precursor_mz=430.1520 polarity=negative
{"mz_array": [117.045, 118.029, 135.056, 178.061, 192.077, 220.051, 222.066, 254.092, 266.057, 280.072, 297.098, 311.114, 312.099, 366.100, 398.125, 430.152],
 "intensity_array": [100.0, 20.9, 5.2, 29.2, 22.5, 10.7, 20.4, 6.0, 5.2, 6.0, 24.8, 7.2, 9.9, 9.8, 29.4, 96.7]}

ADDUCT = [M-H]-
NEUTRAL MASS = 431.1594
CANDIDATE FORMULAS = C23H21N5O4 (-0.2 ppm), C25H28Cl2FN (+2.3 ppm), C17H27Cl2N7O2 (-2.4 ppm); 85 CHNOPSFCl formulas within 5 ppm
FORMULA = C23H21N5O4
FRAGMENTS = 398.125 C22H16N5O3-; 178.061 C8H8N3O2-; 117.045 C7H5N2-
SMILES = c1ccc(C(=O)NN=Cc2ccccc2OC)nc1C(=O)NN=Cc1ccccc1OC
INSTRUMENT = Orbitrap ID-X
COLLISION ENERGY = NCE 20%
